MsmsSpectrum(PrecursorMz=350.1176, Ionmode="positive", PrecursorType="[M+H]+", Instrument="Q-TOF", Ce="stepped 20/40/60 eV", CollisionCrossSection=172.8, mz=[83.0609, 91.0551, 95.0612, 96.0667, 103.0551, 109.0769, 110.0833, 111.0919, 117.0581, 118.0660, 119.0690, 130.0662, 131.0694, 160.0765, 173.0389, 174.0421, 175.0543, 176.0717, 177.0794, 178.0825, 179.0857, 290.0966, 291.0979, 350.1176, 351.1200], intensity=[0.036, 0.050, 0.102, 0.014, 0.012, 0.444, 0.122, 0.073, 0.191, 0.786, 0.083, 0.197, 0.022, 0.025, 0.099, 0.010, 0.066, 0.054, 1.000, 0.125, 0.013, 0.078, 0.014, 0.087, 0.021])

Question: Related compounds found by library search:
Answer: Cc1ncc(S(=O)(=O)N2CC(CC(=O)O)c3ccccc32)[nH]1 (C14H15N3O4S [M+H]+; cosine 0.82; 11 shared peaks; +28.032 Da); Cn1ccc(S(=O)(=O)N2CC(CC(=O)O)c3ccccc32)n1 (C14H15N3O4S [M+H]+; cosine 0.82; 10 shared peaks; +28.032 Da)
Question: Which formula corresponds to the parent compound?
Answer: C16H19N3O4S
Question: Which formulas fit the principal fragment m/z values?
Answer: 177.0794 C10H11NO2+, 118.0660 C8H8N+, 109.0769 C6H9N2+
Question: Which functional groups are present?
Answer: carboxylic acid, aniline nitrogen, sulfonamide, benzene ring, pyrazole
Question: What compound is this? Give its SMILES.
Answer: CCc1nn(C)cc1S(=O)(=O)N1CC(CC(=O)O)c2ccccc21
